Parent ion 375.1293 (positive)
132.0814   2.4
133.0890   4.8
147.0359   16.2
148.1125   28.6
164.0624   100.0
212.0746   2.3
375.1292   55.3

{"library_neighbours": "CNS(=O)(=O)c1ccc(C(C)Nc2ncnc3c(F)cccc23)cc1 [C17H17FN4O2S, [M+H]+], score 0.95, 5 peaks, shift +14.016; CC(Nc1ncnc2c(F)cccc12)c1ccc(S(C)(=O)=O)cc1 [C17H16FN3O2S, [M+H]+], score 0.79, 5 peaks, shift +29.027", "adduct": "[M+H]+", "candidate_formulas": "C18H19FN4O2S (+2.0 ppm), C14H28Cl2N2O3S (+6.0 ppm), C10H18ClF3N8O2 (+7.2 ppm), C16H27N2O2PS2 (-8.4 ppm), C22H19N2O2P (+9.6 ppm); 118 CHNOPSFCl formulas within 10 ppm", "formula": "C18H19FN4O2S", "fragments": "164.0624 C8H7FN3+, 147.0359 C8H4FN2+", "smiles": "CC(Nc1ncnc2c(F)cccc12)c1ccc(S(=O)(=O)N(C)C)cc1", "instrument": "Bruker timsTOF Pro 2", "collision_energy": "stepped 20/40/60 eV", "ccs": "194.2"}
